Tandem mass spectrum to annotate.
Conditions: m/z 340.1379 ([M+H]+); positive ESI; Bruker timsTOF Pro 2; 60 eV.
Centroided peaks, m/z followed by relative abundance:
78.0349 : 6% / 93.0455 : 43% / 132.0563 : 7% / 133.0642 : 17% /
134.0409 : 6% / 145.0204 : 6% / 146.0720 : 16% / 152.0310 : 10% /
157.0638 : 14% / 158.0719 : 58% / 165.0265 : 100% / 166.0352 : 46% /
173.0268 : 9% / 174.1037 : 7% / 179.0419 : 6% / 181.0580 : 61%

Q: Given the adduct [M+H]+, what is the neutral mass? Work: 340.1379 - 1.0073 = 339.1306 Da.
With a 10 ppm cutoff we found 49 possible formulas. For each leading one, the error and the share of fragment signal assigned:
C15H16F3N5O -0.2 ppm, 100%
C18H15F2N5 +3.2 ppm, 100%
C15H19F2N5S -6.8 ppm, 100%
Candidate C18H15F2N5 preferred (+3.2 ppm, RDBE 13); candidates such as C15H16F3N5O achieve the same coverage only with more heteroatom kinds.
Here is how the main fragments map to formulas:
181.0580 C9H7F2N2+, loss of C9H9N3
166.0352 C8H4F2N2+, loss of C10H12N3
165.0265 C8H3F2N2+, loss of C10H13N3
158.0719 C9H8N3+, loss of C9H8F2N2
157.0638 C9H7N3+, loss of C9H9F2N2
152.0310 C8H4F2N+, loss of C10H12N4
146.0720 C8H8N3+, loss of C10H8F2N2
133.0642 C7H7N3+, loss of C11H9F2N2
132.0563 C7H6N3+, loss of C11H10F2N2
Fragment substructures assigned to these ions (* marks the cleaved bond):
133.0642 *C(*)c1nnc2ccccn12
132.0563 *C(*)c1nnc2ccccn12
Structure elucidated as N#Cc1cc(F)c(N2CCCC(c3nnc4ccccn34)C2)c(F)c1; its formula is C18H15F2N5.
